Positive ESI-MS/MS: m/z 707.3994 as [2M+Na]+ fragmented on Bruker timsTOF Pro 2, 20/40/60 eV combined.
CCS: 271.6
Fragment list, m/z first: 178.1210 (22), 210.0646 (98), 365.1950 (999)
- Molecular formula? C19H26N4O2
- Annotate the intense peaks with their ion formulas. 365.1950 C19H26N4NaO2+, 210.0646 C10H9N3NaO+
- SMILES: Cn1c(CNC(=O)N2CCC(OCC3CC3)CC2)nc2ccccc21
